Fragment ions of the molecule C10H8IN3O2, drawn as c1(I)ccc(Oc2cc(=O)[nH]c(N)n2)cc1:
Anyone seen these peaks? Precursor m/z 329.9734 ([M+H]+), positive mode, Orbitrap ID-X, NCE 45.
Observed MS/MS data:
[329.9733, 0.23]
[287.9519, 0.29]
[203.0689, 0.17]
[175.0741, 0.52]
[162.0661, 0.17]
[161.0471, 1.00]
[146.0712, 0.22]
[121.0283, 0.18]
